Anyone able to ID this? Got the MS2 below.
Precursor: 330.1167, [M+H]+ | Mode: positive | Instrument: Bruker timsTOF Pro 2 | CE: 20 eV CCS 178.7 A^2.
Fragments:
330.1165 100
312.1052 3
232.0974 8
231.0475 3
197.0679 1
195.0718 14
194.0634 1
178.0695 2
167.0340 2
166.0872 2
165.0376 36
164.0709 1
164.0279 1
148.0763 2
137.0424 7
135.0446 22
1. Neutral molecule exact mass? 329.1086
2. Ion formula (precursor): C18H20NO3S+
3. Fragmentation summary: 232.0974 C13H14NO3+; 195.0718 C10H13NOS+; 165.0376 C9H9OS+; 137.0424 C8H9S+; 135.0446 C8H7O2+
4. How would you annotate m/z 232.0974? C13H14NO3+
5. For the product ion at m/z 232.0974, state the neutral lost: C5H6S
6. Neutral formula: C18H19NO3S
7. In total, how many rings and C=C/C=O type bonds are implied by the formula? 10
8. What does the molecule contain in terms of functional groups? carboxylic acid, amide, benzene ring, thiophene
9. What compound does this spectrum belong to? 4-({N-methyl-1-[2-(3-methylthiophen-2-yl)cyclopropyl]formamido}methyl)benzoic acid
10. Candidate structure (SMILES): Cc1ccsc1C1CC1C(=O)N(C)Cc1ccc(C(=O)O)cc1
